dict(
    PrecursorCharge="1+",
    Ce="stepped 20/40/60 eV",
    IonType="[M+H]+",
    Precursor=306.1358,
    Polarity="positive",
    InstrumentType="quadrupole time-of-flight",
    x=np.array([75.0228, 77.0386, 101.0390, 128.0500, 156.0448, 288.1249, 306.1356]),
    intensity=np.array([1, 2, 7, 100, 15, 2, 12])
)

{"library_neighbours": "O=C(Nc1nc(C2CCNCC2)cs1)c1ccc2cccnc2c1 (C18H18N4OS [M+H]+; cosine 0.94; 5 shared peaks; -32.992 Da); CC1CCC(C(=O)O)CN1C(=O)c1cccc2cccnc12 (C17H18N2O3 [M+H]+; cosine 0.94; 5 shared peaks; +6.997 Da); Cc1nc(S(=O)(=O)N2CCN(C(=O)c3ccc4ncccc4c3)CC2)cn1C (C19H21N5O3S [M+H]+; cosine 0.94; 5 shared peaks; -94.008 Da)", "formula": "C17H15N5O", "fragments": "156.0448 C10H6NO+; 128.0500 C9H6N+", "groups": "amide, nitrile, benzene ring, pyridine, pyrazole", "smiles": "CC(C)n1cc(C#N)c(NC(=O)c2ccc3ccccc3n2)n1"}
